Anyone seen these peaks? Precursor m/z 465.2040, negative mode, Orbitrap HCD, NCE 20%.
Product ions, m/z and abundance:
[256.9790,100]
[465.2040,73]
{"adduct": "[M+Cl]-", "formula": "C25H34O6"}
